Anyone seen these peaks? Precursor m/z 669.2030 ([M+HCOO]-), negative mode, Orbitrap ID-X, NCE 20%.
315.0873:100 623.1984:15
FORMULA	C29H36O15
FRAGMENTS	623.1984 C29H35O15-; 315.0873 C17H15O6-
RDBE	12
CLASS	Flavonoids
SMILES	COc1ccc(C2CC(=O)c3c(O)cc(OC4OC(COC5OC(C)C(O)C(O)C5O)C(O)C(O)C4O)cc3O2)cc1OC
NAME	Methyl hesperidin
